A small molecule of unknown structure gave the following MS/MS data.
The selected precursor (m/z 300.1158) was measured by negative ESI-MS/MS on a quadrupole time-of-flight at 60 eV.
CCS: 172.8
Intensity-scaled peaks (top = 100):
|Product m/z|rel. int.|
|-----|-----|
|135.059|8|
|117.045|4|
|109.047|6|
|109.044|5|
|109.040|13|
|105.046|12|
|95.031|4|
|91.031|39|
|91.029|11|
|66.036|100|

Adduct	[M-H]-
Formula	C16H16FN3O2
Smiles	O=C(NC1CCN(Cc2ccc(F)cc2)C1=O)c1ccc[nH]1
